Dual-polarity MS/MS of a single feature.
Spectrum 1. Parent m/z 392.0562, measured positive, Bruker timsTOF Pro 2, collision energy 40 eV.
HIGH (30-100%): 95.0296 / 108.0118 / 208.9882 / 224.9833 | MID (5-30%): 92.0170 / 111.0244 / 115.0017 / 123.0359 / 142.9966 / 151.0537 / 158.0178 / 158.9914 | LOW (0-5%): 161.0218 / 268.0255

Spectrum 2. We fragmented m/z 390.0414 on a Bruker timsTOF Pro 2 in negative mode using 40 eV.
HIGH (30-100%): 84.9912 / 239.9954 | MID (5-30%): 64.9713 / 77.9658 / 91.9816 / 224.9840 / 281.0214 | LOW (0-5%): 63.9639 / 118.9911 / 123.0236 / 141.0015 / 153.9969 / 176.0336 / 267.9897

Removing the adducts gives 391.0489 from 392.0562 as [M+H]+; 391.0487 from 390.0414 as [M-H]-.
What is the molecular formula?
C11H16F3N3O5S2
Propose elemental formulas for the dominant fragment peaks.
from the [M-H]- precursor, 281.0214 C9H8F3N2O3S-, 224.9840 C7H4F3O3S-, 91.9816 CH2NO2S-, 84.9912 CF3O-, 64.9713 HO2S-
Output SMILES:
CN(C)S(=O)(=O)NCCNS(=O)(=O)c1ccccc1OC(F)(F)F
